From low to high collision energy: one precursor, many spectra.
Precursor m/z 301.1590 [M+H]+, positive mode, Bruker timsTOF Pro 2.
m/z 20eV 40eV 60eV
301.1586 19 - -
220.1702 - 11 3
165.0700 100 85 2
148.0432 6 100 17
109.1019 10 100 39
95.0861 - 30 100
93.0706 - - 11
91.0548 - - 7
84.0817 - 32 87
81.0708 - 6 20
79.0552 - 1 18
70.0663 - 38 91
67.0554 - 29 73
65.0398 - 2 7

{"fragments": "220.1702 C14H22NO+, 148.0432 C5H10NO2S+, 109.1019 C8H13+, 95.0861 C7H11+, 93.0706 C7H9+, 84.0817 C5H10N+, 81.0708 C6H9+, 79.0552 C6H7+", "formula": "C14H24N2O3S", "smiles": "NS(=O)(=O)CC1CCCN1C(=O)CC1CC2CCC1C2"}
